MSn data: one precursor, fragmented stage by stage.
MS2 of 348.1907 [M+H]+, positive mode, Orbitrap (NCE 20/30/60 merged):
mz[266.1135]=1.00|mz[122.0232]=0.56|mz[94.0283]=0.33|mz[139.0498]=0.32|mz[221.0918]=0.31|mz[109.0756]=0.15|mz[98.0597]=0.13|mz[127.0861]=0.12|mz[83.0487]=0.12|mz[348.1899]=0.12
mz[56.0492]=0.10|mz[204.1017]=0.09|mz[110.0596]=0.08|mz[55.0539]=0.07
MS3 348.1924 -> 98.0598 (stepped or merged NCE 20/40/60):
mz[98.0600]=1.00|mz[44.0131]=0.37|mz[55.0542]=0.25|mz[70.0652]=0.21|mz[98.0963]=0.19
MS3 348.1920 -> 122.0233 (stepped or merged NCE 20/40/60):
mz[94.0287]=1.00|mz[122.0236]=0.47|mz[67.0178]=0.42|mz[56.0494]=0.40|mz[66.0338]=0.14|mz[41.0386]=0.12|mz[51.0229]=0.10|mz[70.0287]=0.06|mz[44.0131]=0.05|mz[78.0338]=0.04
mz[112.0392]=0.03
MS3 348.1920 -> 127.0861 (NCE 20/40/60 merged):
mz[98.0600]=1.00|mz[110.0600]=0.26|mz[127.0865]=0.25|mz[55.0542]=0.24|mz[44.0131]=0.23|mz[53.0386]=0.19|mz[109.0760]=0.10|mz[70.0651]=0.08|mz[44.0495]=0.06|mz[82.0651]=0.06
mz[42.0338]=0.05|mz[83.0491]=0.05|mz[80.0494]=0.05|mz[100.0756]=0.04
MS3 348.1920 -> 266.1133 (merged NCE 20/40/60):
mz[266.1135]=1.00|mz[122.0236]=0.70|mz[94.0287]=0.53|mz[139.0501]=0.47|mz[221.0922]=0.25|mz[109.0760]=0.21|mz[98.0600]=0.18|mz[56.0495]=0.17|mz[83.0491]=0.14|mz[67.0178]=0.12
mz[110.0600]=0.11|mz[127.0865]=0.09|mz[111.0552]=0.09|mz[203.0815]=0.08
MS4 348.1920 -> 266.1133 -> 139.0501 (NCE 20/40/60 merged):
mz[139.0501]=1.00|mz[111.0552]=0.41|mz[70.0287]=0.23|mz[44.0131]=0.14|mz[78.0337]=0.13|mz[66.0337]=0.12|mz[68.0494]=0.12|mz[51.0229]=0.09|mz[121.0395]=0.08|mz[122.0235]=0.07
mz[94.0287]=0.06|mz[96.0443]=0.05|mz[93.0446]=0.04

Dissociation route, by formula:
C18H26N3O4+ -(C13H18N2O3)-> C5H8NO+
C18H26N3O4+ -(C12H22N2O2)-> C6H4NO2+
C18H26N3O4+ -(C12H15NO3)-> C6H11N2O+
C18H26N3O4+ -(C6H10)-> C12H16N3O4+ -(C6H9NO2)-> C6H7N2O2+
FORMULA	C18H25N3O4
SMILES	NC(=O)C1(O)CCN(C(=O)c2ccnc(OC3CCCCC3)c2)CC1
